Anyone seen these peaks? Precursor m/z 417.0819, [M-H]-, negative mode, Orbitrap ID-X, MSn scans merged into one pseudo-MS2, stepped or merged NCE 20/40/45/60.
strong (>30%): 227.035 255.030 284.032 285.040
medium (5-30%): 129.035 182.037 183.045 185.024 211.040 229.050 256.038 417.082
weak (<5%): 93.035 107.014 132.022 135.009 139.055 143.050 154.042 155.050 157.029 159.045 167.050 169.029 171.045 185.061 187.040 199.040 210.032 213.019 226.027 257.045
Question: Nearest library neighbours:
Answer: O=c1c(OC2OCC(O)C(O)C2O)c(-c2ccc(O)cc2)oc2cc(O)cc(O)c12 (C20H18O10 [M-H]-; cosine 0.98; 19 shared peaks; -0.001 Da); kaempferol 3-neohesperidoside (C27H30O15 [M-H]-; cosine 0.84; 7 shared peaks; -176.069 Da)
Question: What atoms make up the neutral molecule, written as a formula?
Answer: C20H18O10
Question: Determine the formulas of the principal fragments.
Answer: 285.040 C15H9O6-; 284.032 C15H8O6-; 256.038 C14H8O5-; 255.030 C14H7O5-; 132.022 C8H4O2-
Question: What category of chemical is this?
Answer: Phenylpropanoids and polyketides > Flavonoids > Flavonoid glycosides
Question: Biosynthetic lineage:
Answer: Shikimates and Phenylpropanoids; Flavonoids
Question: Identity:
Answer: Juglanin
Question: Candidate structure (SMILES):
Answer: O=c1c(OC2OC(CO)C(O)C2O)c(-c2ccc(O)cc2)oc2cc(O)cc(O)c12
Question: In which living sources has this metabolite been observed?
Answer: Rosa gallica, Polygonum aviculare, Phlebodium decumanum, among others
